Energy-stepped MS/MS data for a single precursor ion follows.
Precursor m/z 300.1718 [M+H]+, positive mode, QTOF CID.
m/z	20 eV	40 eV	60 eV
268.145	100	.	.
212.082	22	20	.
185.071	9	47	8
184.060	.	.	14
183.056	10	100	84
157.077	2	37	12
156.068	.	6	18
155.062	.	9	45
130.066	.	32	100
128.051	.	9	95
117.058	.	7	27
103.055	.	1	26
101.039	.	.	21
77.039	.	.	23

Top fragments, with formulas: 268.145 C16H18N3O+, 212.082 C12H10N3O+, 185.071 C11H9N2O+, 183.056 C11H7N2O+, 157.077 C10H9N2+, 155.062 C10H7N2+, 128.051 C9H6N+, 77.039 C6H5+. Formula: C17H21N3O2. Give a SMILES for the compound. CCC1CCN1C(=O)c1cnn(-c2ccccc2)c1COC.
